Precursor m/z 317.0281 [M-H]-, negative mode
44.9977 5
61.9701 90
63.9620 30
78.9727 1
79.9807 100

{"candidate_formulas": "C9H15ClO10 (0.0 ppm), C11H12ClFN4O2S (+0.1 ppm), C17H4F2N4O (+0.2 ppm), C11H14N2O5S2 (+3.0 ppm), C10H16ClFO6S (+4.3 ppm); 44 CHNOPSFCl formulas within 5 ppm", "formula": "C11H12ClFN4O2S", "fragments": "79.9807 H2NO2S-; 63.9620 O2S-; 61.9701 NOS-", "rdbe": "7", "smiles": "c1(F)ccc(Cn2cc(CCS(N)(=O)=O)nn2)cc1Cl", "instrument": "Orbitrap ID-X", "collision_energy": "NCE 60"}
